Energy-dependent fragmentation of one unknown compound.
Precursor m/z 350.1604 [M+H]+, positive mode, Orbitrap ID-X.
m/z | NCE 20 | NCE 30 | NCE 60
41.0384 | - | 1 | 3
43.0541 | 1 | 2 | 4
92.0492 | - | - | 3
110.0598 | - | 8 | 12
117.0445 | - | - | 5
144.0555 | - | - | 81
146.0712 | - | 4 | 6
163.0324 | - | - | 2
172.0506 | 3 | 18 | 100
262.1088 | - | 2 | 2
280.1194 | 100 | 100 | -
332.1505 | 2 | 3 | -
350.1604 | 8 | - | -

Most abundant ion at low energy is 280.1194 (C15H14N5O+); at high energy it is 172.0506 (C9H6N3O+).
fragments: 280.1194 C15H14N5O+, 172.0506 C9H6N3O+, 144.0555 C8H6N3+
formula: C19H19N5O2
smiles: c1(-c2cccc(C(=O)Nc3cccc(NC(=O)C(C)C)c3)c2)ncn[nH]1
